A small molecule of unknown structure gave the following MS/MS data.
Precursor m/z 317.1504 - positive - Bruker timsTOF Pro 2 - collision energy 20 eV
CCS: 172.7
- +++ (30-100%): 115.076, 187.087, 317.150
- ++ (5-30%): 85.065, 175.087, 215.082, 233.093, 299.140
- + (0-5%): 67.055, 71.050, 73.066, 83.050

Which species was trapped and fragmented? [M+H]+. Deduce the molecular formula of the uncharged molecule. C17H20N2O4. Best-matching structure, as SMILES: Cc1cnc(-c2ccccc2NC(=O)COCC2CCCO2)o1.
